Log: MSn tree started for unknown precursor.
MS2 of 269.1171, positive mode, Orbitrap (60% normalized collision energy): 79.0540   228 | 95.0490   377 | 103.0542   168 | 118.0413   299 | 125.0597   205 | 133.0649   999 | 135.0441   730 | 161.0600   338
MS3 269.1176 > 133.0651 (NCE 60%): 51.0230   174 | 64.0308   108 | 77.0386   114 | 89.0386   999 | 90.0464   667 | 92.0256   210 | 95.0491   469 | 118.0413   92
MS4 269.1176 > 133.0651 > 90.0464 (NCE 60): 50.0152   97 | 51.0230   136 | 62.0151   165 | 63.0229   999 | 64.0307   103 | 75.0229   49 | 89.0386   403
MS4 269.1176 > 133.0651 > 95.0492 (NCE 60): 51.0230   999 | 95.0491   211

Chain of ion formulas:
C17H17O3+ -(C8H8O2)-> C9H9O+ -(C2H3O)-> C7H6+
C17H17O3+ -(C8H8O2)-> C9H9O+ -(C3H2)-> C6H7O+
Question: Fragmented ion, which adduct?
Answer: [M+H]+
Question: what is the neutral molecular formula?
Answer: C17H16O3
Question: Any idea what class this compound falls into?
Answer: Phenylpropanoids and polyketides > Linear 1,3-diarylpropanoids > Chalcones and dihydrochalcones
Question: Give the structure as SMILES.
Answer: COc1ccc(C=CC(=O)c2ccc(OC)cc2)cc1
Question: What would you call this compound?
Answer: 4,4'-Dimethoxychalcone
